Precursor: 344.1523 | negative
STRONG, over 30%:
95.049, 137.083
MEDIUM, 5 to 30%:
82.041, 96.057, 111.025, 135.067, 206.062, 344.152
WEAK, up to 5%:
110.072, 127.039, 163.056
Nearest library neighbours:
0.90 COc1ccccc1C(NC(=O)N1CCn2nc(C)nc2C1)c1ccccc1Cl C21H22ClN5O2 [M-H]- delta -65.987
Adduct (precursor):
[M-H]-
Formulas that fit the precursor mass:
C14H24ClF4N3 (+0.3 ppm), C9H24FN7O4S (+0.4 ppm), C17H20FN5O2 (-1.5 ppm), C13H29Cl2N3O3 (+2.8 ppm), C12H29ClN3O4P (+3.3 ppm); 26 CHNOPSFCl formulas within 5 ppm
Neutral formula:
C17H20FN5O2
Assign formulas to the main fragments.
137.083 C6H9N4-; 135.067 C6H7N4-; 111.025 C6H4FO-; 110.072 C5H8N3-; 96.057 C4H6N3-; 95.049 C4H5N3-; 82.041 C3H4N3-
What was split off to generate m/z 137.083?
C11H10FNO2
Q: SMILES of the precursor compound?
Cc1nc2n(n1)CCN(C(=O)NC1CCCOc3cc(F)ccc31)C2
Instrument:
Orbitrap ID-X
Collision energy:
stepped or merged NCE 20/30/60
